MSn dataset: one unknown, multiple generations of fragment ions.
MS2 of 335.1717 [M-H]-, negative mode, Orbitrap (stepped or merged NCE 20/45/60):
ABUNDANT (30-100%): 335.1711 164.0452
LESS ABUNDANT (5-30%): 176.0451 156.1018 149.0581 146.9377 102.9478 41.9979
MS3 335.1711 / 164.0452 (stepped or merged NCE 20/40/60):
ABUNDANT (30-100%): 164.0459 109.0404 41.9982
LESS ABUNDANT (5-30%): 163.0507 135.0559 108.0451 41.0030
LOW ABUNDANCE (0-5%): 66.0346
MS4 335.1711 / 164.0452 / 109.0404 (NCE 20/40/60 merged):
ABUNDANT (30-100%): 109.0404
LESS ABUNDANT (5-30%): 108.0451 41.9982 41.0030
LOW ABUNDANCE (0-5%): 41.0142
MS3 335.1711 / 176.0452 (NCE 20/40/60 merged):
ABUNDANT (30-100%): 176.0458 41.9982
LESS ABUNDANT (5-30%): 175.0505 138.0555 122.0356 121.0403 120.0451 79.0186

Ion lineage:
C16H23N4O4-, minus C8H17NO2 gives C8H6N3O2-
formula	C16H24N4O4
smiles	CCC(C)C(CO)NC(=O)CCc1c(C)[nH]c2cc(=O)[nH]n2c1=O
